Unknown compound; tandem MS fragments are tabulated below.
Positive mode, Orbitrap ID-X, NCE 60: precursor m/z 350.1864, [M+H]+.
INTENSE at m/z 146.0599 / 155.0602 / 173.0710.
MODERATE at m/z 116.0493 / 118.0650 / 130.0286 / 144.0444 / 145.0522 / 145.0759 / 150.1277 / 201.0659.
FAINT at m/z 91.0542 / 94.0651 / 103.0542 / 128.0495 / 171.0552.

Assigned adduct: [M+H]+. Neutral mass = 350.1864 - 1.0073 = 349.1791 Da.
Even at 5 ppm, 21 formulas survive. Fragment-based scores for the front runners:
C21H23N3O2 +0.3 ppm, 100%
C16H24ClN7 +2.7 ppm, 64%
C18H24FN3O3 -3.0 ppm, 100%
C9H26F2N7O3P -3.3 ppm, 58%
C14H20FN9O +4.7 ppm, 93%
Parsimony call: C21H23N3O2 (+0.3 ppm, RDBE 12) beats C18H24FN3O3, which covers the fragments equally but needs more heteroatom kinds.
Product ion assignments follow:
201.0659 C11H9N2O2+, loss of C10H15N
173.0710 C10H9N2O+, loss of C11H15NO
155.0602 C10H7N2+, loss of C11H17NO2
150.1277 C10H16N+, loss of C11H8N2O2
146.0599 C9H8NO+, loss of C12H16N2O
145.0759 C9H9N2+, loss of C12H15NO2
145.0522 C9H7NO+, loss of C12H17N2O
144.0444 C9H6NO+, loss of C12H18N2O
118.0650 C8H8N+, loss of C13H16N2O2
These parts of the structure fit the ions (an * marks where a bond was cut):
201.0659 *C(=O)Cc1nn(C)c(=O)c2ccccc12
173.0710 *Cc1nn(C)c(=O)c2ccccc12
150.1277 *Nc1ccc(CCCC)cc1
118.0650 *CCc1ccc(N*)cc1
It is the C21H23N3O2 compound drawn as CCCCc1ccc(NC(=O)Cc2nn(C)c(=O)c3ccccc23)cc1.
